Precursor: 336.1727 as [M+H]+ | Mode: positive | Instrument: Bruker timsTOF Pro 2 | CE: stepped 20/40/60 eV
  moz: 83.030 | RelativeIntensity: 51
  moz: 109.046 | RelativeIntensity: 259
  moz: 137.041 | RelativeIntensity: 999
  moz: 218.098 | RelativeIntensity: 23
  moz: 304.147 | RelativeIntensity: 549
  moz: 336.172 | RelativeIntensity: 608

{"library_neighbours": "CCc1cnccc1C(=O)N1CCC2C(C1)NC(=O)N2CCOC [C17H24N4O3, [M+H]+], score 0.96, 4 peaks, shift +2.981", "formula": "C17H22FN3O3", "precursor_ion": "C17H23FN3O3+", "fragments": "304.147 C16H19FN3O2+, 137.041 C8H6FO+, 109.046 C7H6F+", "neutral_losses": "CH4O (methanol) to 304.147", "diagnostic_ions": "109.046 = fluorobenzyl", "smiles": "COCCN1C(=O)NC2CN(C(=O)c3cc(C)ccc3F)CCC21"}
